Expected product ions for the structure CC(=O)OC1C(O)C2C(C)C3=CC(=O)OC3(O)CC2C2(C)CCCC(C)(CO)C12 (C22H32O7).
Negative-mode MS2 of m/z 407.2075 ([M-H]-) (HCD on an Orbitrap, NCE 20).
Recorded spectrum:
59.013	4	C2H3O2-
303.195	6	C19H27O3-
363.215	12	C21H31O5-
407.205	100	C22H31O7-
